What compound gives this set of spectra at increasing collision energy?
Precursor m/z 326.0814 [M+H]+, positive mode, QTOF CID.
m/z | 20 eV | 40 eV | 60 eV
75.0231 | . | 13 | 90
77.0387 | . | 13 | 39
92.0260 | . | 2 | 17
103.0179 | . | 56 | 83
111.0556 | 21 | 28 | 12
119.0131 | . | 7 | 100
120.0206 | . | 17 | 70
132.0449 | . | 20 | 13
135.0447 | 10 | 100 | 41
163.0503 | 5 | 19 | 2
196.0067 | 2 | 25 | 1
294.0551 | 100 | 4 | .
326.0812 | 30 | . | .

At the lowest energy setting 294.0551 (C12H12N3O4S+) is the base peak; at the highest, 119.0131 (C7H3O2+) is.
Chemical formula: C13H15N3O5S
Assigned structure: O=C(OC)c1ccc(S(=O)(=O)NCCc2nc(C)no2)cc1
